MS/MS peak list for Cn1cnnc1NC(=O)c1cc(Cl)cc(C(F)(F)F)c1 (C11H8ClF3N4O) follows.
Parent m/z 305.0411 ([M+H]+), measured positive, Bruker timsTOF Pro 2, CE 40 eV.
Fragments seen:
206.983 [100] C8H3ClF3O+; 178.988 [53] C7H3ClF3+; 287.032 [3] C11H7ClF3N4+
CCS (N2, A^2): 166.0
